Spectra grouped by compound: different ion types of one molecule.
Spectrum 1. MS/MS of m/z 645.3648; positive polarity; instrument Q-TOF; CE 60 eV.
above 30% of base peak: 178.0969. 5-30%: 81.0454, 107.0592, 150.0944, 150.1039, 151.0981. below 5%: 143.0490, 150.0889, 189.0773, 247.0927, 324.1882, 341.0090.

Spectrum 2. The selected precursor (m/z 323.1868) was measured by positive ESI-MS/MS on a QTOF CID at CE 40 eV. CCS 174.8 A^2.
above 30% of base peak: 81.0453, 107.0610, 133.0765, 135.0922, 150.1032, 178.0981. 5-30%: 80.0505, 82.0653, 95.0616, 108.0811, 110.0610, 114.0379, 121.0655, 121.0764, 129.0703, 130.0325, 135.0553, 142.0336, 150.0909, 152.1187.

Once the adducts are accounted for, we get 322.1788 from 645.3648 as [2M+H]+, 322.1795 from 323.1868 as [M+H]+.
Formula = C19H22N4O
Fragments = from the [M+H]+ precursor, 178.0981 C9H12N3O+; 150.1032 C8H12N3+; 135.0922 C8H11N2+; 133.0765 C8H9N2+; 81.0453 C4H5N2+
Smiles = O=C(NC1C2Cc3ccccc3C21)N1CCCC(c2cn[nH]c2)C1
Name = N-{1H,1aH,6H,6aH-cyclopropa[a]inden-1-yl}-3-(1H-pyrazol-4-yl)piperidine-1-carboxamide
